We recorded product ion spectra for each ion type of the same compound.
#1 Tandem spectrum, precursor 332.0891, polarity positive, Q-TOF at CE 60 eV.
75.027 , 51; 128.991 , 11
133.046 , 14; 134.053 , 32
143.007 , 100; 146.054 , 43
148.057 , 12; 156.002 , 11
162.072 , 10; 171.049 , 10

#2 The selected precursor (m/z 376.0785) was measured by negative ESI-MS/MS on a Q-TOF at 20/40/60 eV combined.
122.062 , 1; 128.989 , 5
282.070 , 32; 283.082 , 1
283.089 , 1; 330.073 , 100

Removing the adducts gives 331.0818 from 332.0891 as [M+H]+, 331.0803 from 376.0785 as [M+HCOO]-.
Q: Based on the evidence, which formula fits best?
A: C15H19ClFNO2S
Q: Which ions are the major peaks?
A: from the [M+H]+ precursor, 146.054 C10H7F+; 143.007 C7H5ClF+; 134.053 C9H7F+; 133.046 C9H6F+; 75.027 C3H7S+
Q: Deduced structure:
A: CSC(C)CC(=O)NC1CCOC1c1ccc(Cl)c(F)c1
